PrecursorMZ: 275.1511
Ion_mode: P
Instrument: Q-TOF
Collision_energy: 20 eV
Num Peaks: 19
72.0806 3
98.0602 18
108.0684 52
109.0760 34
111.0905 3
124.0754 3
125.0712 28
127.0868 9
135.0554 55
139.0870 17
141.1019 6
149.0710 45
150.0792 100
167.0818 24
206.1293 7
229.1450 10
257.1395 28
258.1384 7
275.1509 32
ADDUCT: [M+H]+
NEUTRAL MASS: 274.1430
PRECURSOR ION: C14H19N4O2+
FRAGMENTS: 257.1395 C14H17N4O+; 167.0818 C8H11N2O2+; 150.0792 C8H10N2O+; 149.0710 C8H9N2O+; 135.0554 C7H7N2O+; 125.0712 C6H9N2O+; 109.0760 C6H9N2+; 108.0684 C6H8N2+
NEUTRAL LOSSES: H2O (water) to 257.1395
FORMULA: C14H18N4O2
RDBE: 8
GROUPS: amide; pyridine; pyrazole
SMILES: Cc1cccc(NC(=O)COc2c(C)nn(C)c2C)n1
NAME: N-(6-methylpyridin-2-yl)-2-[(1,3,5-trimethyl-1H-pyrazol-4-yl)oxy]acetamide
